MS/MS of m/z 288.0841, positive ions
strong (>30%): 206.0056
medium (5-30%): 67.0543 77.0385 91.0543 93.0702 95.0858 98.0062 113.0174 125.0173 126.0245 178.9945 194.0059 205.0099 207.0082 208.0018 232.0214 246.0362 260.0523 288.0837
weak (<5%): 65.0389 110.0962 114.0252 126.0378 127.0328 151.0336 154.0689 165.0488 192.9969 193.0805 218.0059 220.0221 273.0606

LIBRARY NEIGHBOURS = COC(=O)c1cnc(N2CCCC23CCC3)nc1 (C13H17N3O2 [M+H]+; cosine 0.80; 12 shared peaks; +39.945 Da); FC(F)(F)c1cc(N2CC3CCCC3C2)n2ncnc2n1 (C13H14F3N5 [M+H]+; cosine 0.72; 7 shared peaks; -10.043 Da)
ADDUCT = [M+H]+
CANDIDATE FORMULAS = C11H14F5NS (+0.4 ppm), C11H17N3O2S2 (+2.1 ppm), C11H11F6NO (+8.2 ppm); 39 CHNOPSFCl formulas within 10 ppm
FORMULA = C11H17N3O2S2
FRAGMENTS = 206.0056 C5H8N3O2S2+, 95.0858 C7H11+, 67.0543 C5H7+
SMILES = c1(S(N)(=O)=O)sc(N2CCCCC2C=C)nc1C
NAME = 2-(2-ethenylpiperidin-1-yl)-4-methyl-1,3-thiazole-5-sulfonamide
INSTRUMENT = Bruker timsTOF Pro 2
COLLISION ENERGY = 40 eV
CCS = 163.8
